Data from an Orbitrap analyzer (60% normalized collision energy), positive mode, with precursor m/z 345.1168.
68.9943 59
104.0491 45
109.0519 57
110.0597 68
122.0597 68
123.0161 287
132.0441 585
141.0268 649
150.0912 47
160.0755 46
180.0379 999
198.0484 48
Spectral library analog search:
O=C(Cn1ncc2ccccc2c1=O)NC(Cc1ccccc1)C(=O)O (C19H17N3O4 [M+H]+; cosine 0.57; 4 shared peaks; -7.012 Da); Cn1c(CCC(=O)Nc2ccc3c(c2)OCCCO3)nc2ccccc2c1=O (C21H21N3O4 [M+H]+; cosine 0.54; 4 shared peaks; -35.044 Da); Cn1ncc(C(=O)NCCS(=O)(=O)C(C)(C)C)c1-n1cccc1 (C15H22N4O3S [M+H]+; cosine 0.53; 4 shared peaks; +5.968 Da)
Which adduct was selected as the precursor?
[M+H]+
Suggest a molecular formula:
C14H15F3N4O3
Structure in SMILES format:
CCOc1ccccc1NC(=O)Cn1nc(C(F)(F)F)n(C)c1=O
